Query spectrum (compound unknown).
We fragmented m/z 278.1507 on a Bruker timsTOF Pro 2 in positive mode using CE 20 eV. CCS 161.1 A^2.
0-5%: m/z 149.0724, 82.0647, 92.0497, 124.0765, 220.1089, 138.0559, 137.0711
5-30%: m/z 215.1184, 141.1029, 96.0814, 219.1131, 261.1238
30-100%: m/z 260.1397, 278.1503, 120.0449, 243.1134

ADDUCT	[M+H]+
NEUTRAL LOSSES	H2O (water) to 260.1397
FORMULA	C14H19N3O3
SMILES	Cc1ccc(C(=O)N2CCCC(O)(CC(N)=O)C2)cn1
